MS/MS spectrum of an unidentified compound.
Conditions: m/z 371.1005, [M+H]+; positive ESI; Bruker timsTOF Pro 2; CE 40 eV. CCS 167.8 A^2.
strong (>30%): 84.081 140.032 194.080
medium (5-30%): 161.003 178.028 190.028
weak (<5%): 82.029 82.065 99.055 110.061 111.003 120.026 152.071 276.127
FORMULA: C12H17F3N4O4S
SMILES: Cc1onc(N)c1S(=O)(=O)NC1CCN(C(=O)CC(F)(F)F)CC1
